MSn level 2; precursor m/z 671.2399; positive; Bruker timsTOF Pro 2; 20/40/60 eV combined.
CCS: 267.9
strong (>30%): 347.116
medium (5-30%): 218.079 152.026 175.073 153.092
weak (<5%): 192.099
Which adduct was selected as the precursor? [2M+Na]+. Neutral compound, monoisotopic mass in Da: 324.1256. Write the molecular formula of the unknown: C14H20N4O3S. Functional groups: methoxy, urea, furan. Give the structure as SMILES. CCc1ccc(C(COC)NC(=O)Nc2nnc(CC)s2)o1.
